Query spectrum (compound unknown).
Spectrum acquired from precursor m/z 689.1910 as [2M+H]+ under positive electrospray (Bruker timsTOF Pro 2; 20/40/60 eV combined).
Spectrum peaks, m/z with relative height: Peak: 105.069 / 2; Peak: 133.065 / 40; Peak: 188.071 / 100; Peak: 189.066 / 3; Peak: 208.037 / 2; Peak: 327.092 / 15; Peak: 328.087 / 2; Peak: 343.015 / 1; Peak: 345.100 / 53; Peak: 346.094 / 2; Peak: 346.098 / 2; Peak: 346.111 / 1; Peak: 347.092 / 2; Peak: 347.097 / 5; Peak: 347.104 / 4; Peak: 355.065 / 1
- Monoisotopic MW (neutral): 344.0928
- Interpreted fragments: 345.100 C18H18ClN2O3+, 188.071 C11H10NO2+
- Deduce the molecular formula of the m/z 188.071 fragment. C11H10NO2+
- From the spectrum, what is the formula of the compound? C18H17ClN2O3
- Index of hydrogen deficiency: 11
- Which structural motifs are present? alcohol, methoxy, aniline nitrogen, benzene ring, aryl chloride
- What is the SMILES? COc1cccc(-c2cnc(CNc3cc(CO)ccc3Cl)o2)c1
